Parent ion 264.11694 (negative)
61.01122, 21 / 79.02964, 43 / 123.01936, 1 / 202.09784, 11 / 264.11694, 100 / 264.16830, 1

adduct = [M-H]-
formula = C13H19N3OS
fragments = 202.09784 C11H12N3O-; 79.02964 C4H3N2-; 61.01122 C2H5S-
smiles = O=C(NC1CCCC(SCC)C1)c1cncnc1
instrument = Orbitrap ID-X
collision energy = NCE 20%
